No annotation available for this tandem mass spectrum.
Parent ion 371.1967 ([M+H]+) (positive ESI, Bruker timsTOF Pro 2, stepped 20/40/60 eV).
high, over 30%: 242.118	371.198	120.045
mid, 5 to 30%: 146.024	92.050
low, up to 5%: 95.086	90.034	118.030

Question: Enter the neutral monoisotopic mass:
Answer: 370.1893
Question: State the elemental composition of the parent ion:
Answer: C21H27N2O4+
Question: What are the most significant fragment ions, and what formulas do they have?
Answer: 242.118 C15H16NO2+; 146.024 C8H4NO2+; 120.045 C7H6NO+; 95.086 C7H11+; 92.050 C6H6N+
Question: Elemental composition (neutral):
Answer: C21H26N2O4
Question: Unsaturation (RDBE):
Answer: 10
Question: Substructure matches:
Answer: carboxylic acid; amide; benzene ring; piperidine
Question: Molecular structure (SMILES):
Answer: O=C(CC1=CCCCC1)Nc1ccc(C(=O)N2CCC(C(=O)O)CC2)cc1
